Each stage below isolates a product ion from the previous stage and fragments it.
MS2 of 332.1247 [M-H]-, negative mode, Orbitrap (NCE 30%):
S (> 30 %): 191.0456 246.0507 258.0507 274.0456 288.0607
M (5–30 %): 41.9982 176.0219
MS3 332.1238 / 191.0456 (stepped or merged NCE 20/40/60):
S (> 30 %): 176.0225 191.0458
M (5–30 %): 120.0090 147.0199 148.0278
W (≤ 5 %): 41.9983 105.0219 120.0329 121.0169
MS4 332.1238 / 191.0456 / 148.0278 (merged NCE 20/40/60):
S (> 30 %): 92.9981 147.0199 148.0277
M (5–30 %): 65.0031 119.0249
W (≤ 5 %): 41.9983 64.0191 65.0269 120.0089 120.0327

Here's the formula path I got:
C16H18N3O5-, minus C7H11NO2 gives C9H7N2O3-, minus C2H3O gives C7H4N2O2-
1. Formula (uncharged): C16H19N3O5
2. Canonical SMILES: COC1=Cc2c(nc3n(c2=O)C(C)C(=O)NC3(O)C(C)C)OC=C1
